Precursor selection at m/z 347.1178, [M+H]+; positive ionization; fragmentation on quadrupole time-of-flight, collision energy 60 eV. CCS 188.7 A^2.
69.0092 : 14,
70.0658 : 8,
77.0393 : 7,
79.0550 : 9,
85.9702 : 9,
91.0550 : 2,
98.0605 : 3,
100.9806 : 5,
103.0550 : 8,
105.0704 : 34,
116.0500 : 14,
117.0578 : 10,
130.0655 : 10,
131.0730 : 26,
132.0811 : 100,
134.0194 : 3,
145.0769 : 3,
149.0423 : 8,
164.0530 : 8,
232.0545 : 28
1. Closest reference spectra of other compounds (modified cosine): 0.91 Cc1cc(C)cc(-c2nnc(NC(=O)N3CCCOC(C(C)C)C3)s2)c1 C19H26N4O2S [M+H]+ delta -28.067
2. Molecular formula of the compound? C16H18N4O3S
3. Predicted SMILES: Cc1cc(C)cc(-c2nnc(NC(=O)N3CCC(C(=O)O)C3)s2)c1
